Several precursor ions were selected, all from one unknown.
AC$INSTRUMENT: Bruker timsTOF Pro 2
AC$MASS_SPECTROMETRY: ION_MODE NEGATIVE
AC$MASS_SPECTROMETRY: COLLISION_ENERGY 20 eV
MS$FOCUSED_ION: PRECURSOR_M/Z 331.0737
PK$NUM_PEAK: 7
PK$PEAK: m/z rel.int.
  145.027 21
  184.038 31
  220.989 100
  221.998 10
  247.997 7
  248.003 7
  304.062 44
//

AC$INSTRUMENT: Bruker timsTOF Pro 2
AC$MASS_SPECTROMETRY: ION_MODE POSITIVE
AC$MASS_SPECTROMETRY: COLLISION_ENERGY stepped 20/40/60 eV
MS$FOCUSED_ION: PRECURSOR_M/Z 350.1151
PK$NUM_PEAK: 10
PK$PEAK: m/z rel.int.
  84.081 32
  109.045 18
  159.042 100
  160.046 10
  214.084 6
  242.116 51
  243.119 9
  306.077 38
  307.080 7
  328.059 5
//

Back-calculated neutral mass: 332.0810 from 331.0737 as [M-H]-; 332.0813 from 350.1151 as [M+NH4]+.
Formula	C14H15F3N2O2S
Fragments	from the [M+NH4]+ precursor, 306.077 C13H15F3NO2S+; 159.042 C8H6F3+; 109.045 C7H6F+; 84.081 C5H10N+
Smiles	CN(C1(C#N)CCC1)S(=O)(=O)Cc1ccccc1C(F)(F)F
Name	N-(1-cyanocyclobutyl)-N-methyl-1-[2-(trifluoromethyl)phenyl]methanesulfonamide
